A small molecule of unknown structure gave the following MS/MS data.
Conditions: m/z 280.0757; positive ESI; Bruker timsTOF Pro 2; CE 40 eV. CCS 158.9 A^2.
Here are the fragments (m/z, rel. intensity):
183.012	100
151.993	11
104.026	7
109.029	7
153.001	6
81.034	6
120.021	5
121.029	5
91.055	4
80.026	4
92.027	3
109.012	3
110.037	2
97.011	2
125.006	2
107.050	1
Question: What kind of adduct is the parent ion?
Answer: [M+H]+
Question: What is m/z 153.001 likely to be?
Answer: C7H5O2S+
Question: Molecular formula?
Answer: C12H13N3O3S
Question: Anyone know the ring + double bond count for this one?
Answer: 8
Question: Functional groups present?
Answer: amide, benzene ring, pyrazole
Question: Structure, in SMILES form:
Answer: Cn1ccc(NC(=O)c2ccccc2S(C)(=O)=O)n1
